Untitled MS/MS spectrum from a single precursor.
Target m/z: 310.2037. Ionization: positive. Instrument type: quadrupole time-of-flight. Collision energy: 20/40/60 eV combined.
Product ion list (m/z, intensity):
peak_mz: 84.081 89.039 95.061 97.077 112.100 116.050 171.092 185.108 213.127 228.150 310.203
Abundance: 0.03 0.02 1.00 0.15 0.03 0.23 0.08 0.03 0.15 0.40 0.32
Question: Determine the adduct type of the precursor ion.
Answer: [M+H]+
Question: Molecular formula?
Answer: C18H23N5
Question: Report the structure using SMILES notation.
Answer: CC1CN(Cc2ccc(C#N)cc2)CCN1Cc1nccn1C
